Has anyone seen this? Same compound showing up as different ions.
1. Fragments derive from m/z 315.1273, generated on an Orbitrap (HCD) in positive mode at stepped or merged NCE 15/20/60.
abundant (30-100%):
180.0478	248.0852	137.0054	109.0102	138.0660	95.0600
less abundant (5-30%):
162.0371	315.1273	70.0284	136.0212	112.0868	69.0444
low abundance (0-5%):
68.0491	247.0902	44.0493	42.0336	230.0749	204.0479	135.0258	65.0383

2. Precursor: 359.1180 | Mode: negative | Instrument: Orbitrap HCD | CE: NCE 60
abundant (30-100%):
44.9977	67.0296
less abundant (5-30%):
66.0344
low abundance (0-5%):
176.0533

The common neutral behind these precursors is 314.1200 from 315.1273 as [M+H]+, 314.1198 from 359.1180 as [M+HCOO]-.
{"formula": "C16H18N4OS", "fragments": "from the [M+H]+ precursor, 248.0852 C12H14N3OS+, 180.0478 C9H10NOS+, 138.0660 C6H8N3O+, 137.0054 C7H5OS+, 109.0102 C6H5S+", "smiles": "O=C(CC(c1ccsc1)n1cccc1)NCCn1cccn1", "name": "N-[2-(1H-pyrazol-1-yl)ethyl]-3-(1H-pyrrol-1-yl)-3-(thiophen-3-yl)propanamide"}
